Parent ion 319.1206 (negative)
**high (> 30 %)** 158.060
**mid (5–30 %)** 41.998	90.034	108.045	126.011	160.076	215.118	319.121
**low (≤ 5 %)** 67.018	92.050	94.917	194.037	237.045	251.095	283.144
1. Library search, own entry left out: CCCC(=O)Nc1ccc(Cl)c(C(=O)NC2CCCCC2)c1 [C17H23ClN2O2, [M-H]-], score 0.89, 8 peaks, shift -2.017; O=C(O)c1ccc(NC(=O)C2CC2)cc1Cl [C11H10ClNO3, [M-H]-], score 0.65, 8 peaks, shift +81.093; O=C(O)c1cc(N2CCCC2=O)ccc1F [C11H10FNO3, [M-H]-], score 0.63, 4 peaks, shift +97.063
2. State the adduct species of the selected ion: [M-H]-
3. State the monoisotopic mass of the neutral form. 320.1292
4. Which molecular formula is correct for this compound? C17H21ClN2O2
5. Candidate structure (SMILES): O=C(NC1CCCCC1)c1cc(NC(=O)C2CC2)ccc1Cl
6. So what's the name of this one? 2-chloro-N-cyclohexyl-5-[(cyclopropylcarbonyl)amino]benzamide
7. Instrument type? Orbitrap ID-X
8. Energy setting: 60% (normalized)
